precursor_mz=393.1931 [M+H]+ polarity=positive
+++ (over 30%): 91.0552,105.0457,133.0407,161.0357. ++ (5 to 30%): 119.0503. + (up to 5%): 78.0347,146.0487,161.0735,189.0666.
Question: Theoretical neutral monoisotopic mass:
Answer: 392.1848
Question: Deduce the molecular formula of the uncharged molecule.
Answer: C22H24N4O3
Question: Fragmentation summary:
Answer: 161.0357 C8H5N2O2+, 133.0407 C7H5N2O+, 119.0503 C8H7O+, 105.0457 C6H5N2+, 91.0552 C7H7+
Question: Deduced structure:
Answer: CCOc1nc2cc(C(=O)N3CCN(C(=O)c4ccc(C)cc4)CC3)ccc2[nH]1
Question: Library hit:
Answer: 2-ethoxy-5-[4-(4-methylbenzoyl)piperazine-1-carbonyl]-1H-1,3-benzodiazole
Question: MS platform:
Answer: Bruker timsTOF Pro 2
Question: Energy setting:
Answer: 60 eV
Question: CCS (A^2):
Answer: 206.2
